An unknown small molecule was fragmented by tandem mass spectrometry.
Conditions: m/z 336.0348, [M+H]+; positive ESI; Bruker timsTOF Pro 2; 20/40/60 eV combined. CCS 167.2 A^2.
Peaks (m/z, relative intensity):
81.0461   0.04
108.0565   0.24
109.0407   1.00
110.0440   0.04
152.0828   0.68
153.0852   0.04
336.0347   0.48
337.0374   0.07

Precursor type [M+H]+; M(neutral) = 336.0348 - 1.0073 = 335.0275 Da.
Elemental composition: C14H14BrN3O2, +1.7 ppm, RDBE 9.
Explained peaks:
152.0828 C7H10N3O+, loss of C7H5BrO
109.0407 C5H5N2O+, loss of C9H10BrNO
108.0565 C5H6N3+, loss of C9H9BrO2
81.0461 C4H5N2+, loss of C10H10BrNO2
Suggested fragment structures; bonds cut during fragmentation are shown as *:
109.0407 *C(=O)c1cn(C)cn1
81.0461 *c1cn(C)cn1
Record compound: 7-bromo-4-(1-methyl-1H-imidazole-4-carbonyl)-2,3,4,5-tetrahydro-1,4-benzoxazepine [C14H14BrN3O2] Cn1cnc(C(=O)N2CCOc3ccc(Br)cc3C2)c1
